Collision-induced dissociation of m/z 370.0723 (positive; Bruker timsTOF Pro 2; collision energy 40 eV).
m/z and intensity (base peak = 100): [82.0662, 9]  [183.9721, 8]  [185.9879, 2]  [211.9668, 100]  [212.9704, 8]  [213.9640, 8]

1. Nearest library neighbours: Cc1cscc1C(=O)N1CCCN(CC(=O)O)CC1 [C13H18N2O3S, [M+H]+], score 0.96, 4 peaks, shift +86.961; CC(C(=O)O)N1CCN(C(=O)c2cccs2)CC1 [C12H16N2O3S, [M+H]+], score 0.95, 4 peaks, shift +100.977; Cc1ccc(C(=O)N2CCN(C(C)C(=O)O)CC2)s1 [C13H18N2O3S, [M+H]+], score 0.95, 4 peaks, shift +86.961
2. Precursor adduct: [M+H]+
3. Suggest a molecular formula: C16H17Cl2N3O3
4. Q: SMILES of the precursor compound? Cc1onc(-c2c(Cl)cccc2Cl)c1C(=O)NCC1CNCC1O
5. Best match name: 3-(2,6-dichlorophenyl)-N-[(4-hydroxypyrrolidin-3-yl)methyl]-5-methyl-1,2-oxazole-4-carboxamide
